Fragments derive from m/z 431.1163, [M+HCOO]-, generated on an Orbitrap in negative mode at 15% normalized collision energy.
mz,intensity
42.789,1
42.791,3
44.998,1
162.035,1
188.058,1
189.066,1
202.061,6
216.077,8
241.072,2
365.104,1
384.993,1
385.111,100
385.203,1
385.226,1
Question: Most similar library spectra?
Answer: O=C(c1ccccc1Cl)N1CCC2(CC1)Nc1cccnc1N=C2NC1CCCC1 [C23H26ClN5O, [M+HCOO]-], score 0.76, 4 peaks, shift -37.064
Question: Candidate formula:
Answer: C19H16F2N4O3
Question: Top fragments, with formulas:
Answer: 385.111 C19H15F2N4O3-
Question: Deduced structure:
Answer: O=C(Cn1cc(-c2nc(C3CC3)no2)ccc1=O)NCc1ccc(F)cc1F
